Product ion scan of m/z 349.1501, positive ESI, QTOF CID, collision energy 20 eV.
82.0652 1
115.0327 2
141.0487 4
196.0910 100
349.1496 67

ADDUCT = [M+H]+
FORMULA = C17H21FN4OS
PRECURSOR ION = C17H22FN4OS+
SMILES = Cc1cnc(N2CCN(CCC(=O)Nc3ccccc3F)CC2)s1
